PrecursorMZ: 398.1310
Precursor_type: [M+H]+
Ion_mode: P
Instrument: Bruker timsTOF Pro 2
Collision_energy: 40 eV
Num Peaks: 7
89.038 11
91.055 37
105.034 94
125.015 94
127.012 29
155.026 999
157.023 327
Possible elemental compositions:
C15H22ClF6NO2 (-1.5 ppm), C12H20FN5O9 (-2.0 ppm), C18H24ClN3O3S (+2.6 ppm), C15H23Cl2F2N5O (-2.6 ppm); 152 CHNOPSFCl formulas within 10 ppm
Anyone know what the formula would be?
C18H24ClN3O3S
What's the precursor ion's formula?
C18H25ClN3O3S+
What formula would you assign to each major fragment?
155.026 C8H8ClO+; 125.015 C7H6Cl+; 105.034 C7H5O+; 91.055 C7H7+
Functional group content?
methoxy, sulfonamide, benzene ring, pyrazole, aryl chloride
SMILES:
CCN(C1CC1)S(=O)(=O)c1c(C)nn(Cc2cccc(OC)c2Cl)c1C
Any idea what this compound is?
1-[(2-chloro-3-methoxyphenyl)methyl]-N-cyclopropyl-N-ethyl-3,5-dimethyl-1H-pyrazole-4-sulfonamide
